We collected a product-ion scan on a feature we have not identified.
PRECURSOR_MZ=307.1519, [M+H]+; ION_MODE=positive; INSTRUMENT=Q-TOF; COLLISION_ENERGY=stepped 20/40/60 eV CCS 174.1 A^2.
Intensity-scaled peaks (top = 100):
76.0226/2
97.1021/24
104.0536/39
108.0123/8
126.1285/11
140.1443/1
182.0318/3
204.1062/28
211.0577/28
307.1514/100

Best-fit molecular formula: C13H26N2O2S2
Annotation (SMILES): CC1(C)CCCC1NCCS(=O)(=O)N1CCSCC1
Title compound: 2,2-dimethyl-N-[2-(thiomorpholine-4-sulfonyl)ethyl]cyclopentan-1-amine
